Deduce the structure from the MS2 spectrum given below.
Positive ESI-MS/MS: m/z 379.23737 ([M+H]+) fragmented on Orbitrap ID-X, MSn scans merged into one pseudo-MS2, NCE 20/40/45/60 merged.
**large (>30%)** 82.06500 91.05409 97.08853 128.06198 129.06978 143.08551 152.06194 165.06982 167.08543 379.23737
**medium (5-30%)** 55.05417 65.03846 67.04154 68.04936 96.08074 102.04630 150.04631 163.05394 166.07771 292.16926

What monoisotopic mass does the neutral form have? 378.2307
What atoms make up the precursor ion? C24H31N2O2+
Which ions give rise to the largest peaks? 167.08543 C13H11+; 91.05409 C7H7+; 82.06500 C5H8N+
The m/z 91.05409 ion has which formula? C7H7+
Which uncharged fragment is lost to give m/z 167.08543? C11H20N2O2
Deduce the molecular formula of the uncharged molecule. C24H30N2O2
Rings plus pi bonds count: 11
What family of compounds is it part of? Diphenylmethanes
What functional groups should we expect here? lactam, tertiary amine, benzene ring, morpholine
SMILES: CCN1CC(CCN2CCOCC2)C(c2ccccc2)(c2ccccc2)C1=O
Give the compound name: doxapram
